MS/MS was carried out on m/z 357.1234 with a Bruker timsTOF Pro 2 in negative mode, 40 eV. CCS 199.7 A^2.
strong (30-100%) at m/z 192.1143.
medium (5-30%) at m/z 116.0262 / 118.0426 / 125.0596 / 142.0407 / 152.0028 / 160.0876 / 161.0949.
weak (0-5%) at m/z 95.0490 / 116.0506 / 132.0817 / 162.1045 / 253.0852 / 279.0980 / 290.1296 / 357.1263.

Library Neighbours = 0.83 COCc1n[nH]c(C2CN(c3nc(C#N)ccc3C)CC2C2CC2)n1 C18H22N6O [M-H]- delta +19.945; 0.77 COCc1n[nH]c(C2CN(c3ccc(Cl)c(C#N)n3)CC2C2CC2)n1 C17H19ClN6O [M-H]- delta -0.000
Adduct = [M-H]-
Formula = C17H19ClN6O
Fragments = 192.1143 C10H14N3O-; 160.0876 C9H10N3-; 152.0028 C6H3ClN3-
Smiles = COCc1n[nH]c(C2CN(c3ncc(C#N)cc3Cl)CC2C2CC2)n1
